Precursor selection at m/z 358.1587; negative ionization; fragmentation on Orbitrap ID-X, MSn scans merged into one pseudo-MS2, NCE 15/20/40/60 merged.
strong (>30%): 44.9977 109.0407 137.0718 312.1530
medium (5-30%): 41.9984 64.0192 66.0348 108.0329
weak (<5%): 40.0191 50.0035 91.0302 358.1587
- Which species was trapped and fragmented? [M+HCOO]-
- Formula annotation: C15H21F2N3O2
- Major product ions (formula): 312.1530 C15H20F2N3O2-; 137.0718 C7H9N2O-; 109.0407 C5H5N2O-; 108.0329 C5H4N2O-; 41.9984 CNO-
- Substructures: urea, pyridine
- Molecular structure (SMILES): CCOc1cccc(NC(=O)NC2(C)CCC(F)(F)CC2)n1
